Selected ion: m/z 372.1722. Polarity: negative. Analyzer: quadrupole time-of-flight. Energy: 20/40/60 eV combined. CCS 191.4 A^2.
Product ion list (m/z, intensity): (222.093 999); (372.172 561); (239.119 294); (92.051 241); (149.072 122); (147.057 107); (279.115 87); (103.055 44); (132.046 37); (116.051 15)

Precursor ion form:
[M-H]-
For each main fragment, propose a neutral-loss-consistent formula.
239.119 C15H15N2O-, 222.093 C15H12NO-, 92.051 C6H6N-
m/z 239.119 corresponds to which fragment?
C15H15N2O-
What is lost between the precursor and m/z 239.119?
C8H7NO
Deduce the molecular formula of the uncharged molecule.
C23H23N3O2
Present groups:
amide; benzene ring; pyridine
What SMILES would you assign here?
O=C(CCc1ccccn1)NC(Cc1ccccc1)C(=O)Nc1ccccc1
